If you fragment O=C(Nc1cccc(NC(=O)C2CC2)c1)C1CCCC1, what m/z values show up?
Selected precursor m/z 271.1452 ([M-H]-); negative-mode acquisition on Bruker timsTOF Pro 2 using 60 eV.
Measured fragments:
162.093;7 136.076;14 134.060;3 [C8H8NO-] 133.042;41 [C7H5N2O-] 112.076;41 [C6H10NO-] 108.044;12 107.061;100 [C6H7N2-] 84.046;11 [C4H6NO-]
CCS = 185.0
